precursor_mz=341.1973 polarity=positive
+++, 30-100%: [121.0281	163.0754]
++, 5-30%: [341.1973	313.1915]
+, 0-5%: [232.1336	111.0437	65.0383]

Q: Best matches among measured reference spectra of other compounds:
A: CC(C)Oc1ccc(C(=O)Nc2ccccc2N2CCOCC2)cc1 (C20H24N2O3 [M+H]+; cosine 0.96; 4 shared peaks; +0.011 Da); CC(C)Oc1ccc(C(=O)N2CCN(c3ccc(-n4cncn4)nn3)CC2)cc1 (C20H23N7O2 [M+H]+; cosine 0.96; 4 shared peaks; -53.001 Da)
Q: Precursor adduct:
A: [M+H]+
Q: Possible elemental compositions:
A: C19H24N4O2 (+0.3 ppm), C19H32OS2 (+1.7 ppm), C14H27F3N4S (-2.4 ppm), C13H30Cl2N6 (-2.6 ppm), C16H25FN4O3 (-3.1 ppm); 19 CHNOPSFCl formulas within 5 ppm
Q: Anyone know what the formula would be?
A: C19H24N4O2
Q: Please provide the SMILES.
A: CC(C)Oc1ccc(C(=O)N2CCC(n3cc(C4CC4)nn3)C2)cc1
Q: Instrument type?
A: Orbitrap ID-X
Q: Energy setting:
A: stepped or merged NCE 15/20/60
